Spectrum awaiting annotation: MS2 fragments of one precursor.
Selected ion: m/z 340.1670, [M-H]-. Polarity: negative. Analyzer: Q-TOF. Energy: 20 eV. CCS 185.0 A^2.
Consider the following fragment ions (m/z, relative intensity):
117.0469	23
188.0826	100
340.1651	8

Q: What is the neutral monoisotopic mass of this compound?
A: 341.1739
Q: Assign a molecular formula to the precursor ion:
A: C19H22N3O3-
Q: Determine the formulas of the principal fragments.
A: 188.0826 C10H10N3O-, 117.0469 C7H5N2-
Q: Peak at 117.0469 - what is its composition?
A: C7H5N2-
Q: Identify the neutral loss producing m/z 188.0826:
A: C9H12O2
Q: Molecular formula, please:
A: C19H23N3O3
Q: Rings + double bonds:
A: 10
Q: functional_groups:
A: ester, amide, methoxy, benzene ring, imidazole
Q: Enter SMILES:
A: COC(=O)C1C2CCC(C2)C1NC(=O)CCn1cnc2ccccc21
